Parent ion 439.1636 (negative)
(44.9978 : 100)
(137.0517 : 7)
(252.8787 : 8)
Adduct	[M+HCOO]-
Candidate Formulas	C18H23FN4O5 (+0.4 ppm), C11H26ClF3N8S (+3.1 ppm), C16H28F2N4OS2 (-4.7 ppm); 57 CHNOPSFCl formulas within 5 ppm
Formula	C18H23FN4O5
Groups	amide, alcohol, aniline nitrogen, carbamate, benzene ring, piperazine, aryl fluoride
Name	Eperezolid
Smiles	CC(=O)NCC1CN(c2ccc(N3CCN(C(=O)CO)CC3)c(F)c2)C(=O)O1
Instrument	Orbitrap ID-X
Collision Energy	NCE 60%
